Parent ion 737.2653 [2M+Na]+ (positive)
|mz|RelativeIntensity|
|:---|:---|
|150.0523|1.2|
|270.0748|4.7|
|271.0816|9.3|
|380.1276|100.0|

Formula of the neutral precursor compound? C20H20FNO4
Annotated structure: O=C(O)C1CCN(C(=O)c2ccccc2OCc2ccc(F)cc2)CC1
Instrument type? Bruker timsTOF Pro 2
Which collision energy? stepped 20/40/60 eV
CCS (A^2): 245.6
